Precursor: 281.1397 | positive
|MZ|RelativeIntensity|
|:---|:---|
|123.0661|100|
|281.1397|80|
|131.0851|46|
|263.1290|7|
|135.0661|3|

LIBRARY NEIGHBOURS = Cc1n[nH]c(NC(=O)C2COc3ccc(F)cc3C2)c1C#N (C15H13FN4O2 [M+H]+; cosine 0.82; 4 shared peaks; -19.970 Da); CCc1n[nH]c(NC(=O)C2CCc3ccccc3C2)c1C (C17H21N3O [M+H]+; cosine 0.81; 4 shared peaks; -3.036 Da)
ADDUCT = [M+H]+
CANDIDATE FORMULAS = C16H16N4O (0.0 ppm), C8H20N6O3S (+2.4 ppm), C13H17FN4O2 (-4.0 ppm); 10 CHNOPSFCl formulas within 5 ppm
FORMULA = C16H16N4O
PRECURSOR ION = C16H17N4O+
FRAGMENTS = 263.1290 C16H15N4+; 131.0851 C10H11+; 123.0661 C5H7N4+
SMILES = Cn1cc(C#N)c(NC(=O)C2CCc3ccccc3C2)n1
INSTRUMENT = Orbitrap ID-X
COLLISION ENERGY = NCE 20%
